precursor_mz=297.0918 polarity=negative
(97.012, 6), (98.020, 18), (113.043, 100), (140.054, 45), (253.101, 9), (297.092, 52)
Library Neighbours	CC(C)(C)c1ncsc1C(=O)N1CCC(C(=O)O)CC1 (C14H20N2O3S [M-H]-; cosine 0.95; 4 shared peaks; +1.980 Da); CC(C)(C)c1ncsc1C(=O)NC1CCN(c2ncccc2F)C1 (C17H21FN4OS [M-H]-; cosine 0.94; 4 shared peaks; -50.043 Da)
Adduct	[M-H]-
Candidate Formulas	C13H18N2O4S (+1.2 ppm), C11H20F2N2OS2 (+1.9 ppm), C14H19O5P (+6.9 ppm); 45 CHNOPSFCl formulas within 10 ppm
Formula	C13H18N2O4S
Fragments	253.101 C12H17N2O2S-, 140.054 C7H10NS-
Smiles	CC(C)(C)c1ncsc1C(=O)N1CCOC(C(=O)O)C1
Name	4-(4-tert-butyl-1,3-thiazole-5-carbonyl)morpholine-2-carboxylic acid
Instrument	Bruker timsTOF Pro 2
Collision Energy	stepped 20/40/60 eV
Ccs	167.4
